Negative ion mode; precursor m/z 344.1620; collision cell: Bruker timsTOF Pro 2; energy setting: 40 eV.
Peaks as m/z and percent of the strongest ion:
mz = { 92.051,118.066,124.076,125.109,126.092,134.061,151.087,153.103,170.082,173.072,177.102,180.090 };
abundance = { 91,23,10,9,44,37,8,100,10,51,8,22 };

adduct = [M-H]-
formula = C18H23N3O4
smiles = c1cccc(N2CCN(C3CCCCN(CC(=O)O)C3=O)CC2=O)c1
